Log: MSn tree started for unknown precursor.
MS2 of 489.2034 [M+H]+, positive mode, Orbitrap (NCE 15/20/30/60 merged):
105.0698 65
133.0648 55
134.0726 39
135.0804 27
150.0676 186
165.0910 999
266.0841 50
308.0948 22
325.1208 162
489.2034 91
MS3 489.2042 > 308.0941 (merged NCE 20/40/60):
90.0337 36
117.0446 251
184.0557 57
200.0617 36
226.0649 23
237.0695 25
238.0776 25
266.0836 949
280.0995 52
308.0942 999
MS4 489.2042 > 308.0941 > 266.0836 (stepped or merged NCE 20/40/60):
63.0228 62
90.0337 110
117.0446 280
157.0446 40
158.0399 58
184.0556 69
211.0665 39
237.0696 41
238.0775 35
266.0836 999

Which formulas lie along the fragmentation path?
C26H26FN6O3+ -(C10H15NO2)-> C16H11FN5O+ -(C2H2O)-> C14H9FN5+
Question: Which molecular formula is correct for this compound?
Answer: C26H25FN6O3
Question: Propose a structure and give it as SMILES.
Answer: c12nnc(CCC(=O)NC(C)c3ccc(OC)c(OC)c3)n1ccn1nc(-c3ccc(F)cc3)cc21
